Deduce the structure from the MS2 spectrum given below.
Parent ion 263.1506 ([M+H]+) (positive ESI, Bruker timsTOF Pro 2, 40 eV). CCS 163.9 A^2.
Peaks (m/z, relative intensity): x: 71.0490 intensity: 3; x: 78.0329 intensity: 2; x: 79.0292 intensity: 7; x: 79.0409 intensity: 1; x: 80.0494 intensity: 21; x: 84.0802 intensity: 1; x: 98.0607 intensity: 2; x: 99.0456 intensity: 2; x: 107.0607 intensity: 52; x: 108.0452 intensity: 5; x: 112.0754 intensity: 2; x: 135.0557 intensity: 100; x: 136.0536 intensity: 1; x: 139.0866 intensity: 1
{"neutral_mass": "262.1430", "precursor_ion": "C13H19N4O2+", "fragments": "135.0557 C7H7N2O+; 107.0607 C6H7N2+; 80.0494 C5H6N+", "formula": "C13H18N4O2", "rdbe": "7", "groups": "amide, lactam, pyrimidine", "smiles": "CCc1ncncc1C(=O)NC1CCC(=O)N(C)C1"}
